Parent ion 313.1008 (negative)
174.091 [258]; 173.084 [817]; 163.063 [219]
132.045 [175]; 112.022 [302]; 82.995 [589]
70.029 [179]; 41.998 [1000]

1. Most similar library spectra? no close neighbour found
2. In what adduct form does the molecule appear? [M-H]-
3. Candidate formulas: C10H15FN8OS (+2.3 ppm), C17H18N2O2S (-2.6 ppm), C8H20FN6O2PS (-3.0 ppm), C25H14 (-4.7 ppm); 28 CHNOPSFCl formulas within 5 ppm
4. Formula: C17H18N2O2S
5. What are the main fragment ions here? 174.091 C11H12NO-, 173.084 C11H11NO-, 112.022 C5H6NS-, 82.995 C4H3S-, 41.998 CNO-
6. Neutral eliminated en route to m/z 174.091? C6H5NOS
7. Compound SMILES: O=C(Cc1ccc(NC(=O)C2CC2)cc1)NCc1cccs1
8. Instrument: Orbitrap ID-X
9. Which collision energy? NCE 60%
